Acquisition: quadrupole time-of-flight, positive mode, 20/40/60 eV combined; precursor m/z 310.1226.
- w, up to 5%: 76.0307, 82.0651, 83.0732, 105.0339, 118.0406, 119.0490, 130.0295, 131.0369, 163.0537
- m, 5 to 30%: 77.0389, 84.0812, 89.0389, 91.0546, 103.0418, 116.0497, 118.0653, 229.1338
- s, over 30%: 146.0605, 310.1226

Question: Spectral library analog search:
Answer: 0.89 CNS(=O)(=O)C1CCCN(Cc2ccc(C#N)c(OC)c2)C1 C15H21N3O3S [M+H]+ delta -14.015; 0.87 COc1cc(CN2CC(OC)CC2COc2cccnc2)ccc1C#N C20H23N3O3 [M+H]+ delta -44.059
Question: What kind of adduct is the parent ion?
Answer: [M+H]+
Question: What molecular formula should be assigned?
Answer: C14H19N3O3S
Question: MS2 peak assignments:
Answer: 229.1338 C14H17N2O+, 146.0605 C9H8NO+, 116.0497 C8H6N+, 89.0389 C7H5+, 77.0389 C6H5+
Question: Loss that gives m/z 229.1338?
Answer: H3NO2S
Question: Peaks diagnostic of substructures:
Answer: 91.0546 = benzyl/tropylium; 84.0812 = tetrahydropyridinium (piperidine type); 77.0389 = phenyl
Question: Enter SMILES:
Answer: COc1cc(CN2CCCC(S(N)(=O)=O)C2)ccc1C#N
